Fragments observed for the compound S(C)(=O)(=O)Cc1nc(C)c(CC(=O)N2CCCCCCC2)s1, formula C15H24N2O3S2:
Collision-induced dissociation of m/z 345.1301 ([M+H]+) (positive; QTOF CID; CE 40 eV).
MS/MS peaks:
strong (above 30% of base peak):
126.0376 [C6H8NS+]
medium (5-30%):
112.1127 [C7H14N+] / 140.1072 [C8H14NO+] / 266.1453 [C14H22N2OS+]
weak (below 5%):
84.0814 [C5H10N+] / 97.1017 [C7H13+]
CCS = 186.4
